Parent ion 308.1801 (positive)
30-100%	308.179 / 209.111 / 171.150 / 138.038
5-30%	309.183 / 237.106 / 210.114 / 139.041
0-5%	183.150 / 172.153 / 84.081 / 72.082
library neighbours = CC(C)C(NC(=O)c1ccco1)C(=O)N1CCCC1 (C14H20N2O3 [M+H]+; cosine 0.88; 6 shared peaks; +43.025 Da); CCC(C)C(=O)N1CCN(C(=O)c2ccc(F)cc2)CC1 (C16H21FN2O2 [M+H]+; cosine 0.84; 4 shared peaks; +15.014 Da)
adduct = [M+H]+
candidate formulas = C13H23F6N (-2.1 ppm), C16H25N3OS (+3.2 ppm), C9H22FN9S (+8.2 ppm); 18 CHNOPSFCl formulas within 10 ppm
formula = C16H25N3OS
smiles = CC(C)C(NCc1nc2c(s1)CCC2)C(=O)N1CCCC1
name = (2S)-2-[({4H,5H,6H-cyclopenta[d][1,3]thiazol-2-yl}methyl)amino]-3-methyl-1-(pyrrolidin-1-yl)butan-1-one
instrument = Bruker timsTOF Pro 2
collision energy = 20 eV
